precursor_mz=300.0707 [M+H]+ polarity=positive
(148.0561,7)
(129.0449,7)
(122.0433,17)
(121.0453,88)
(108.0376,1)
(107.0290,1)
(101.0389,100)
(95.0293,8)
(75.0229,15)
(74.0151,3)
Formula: C13H14FNO4S
Rdbe: 7
Smiles: c1(-c2ccc(F)cc2)nc(CS(=O)(=O)CCOC)co1
Instrument: Bruker timsTOF Pro 2
Collision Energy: 60 eV
Ccs: 163.6
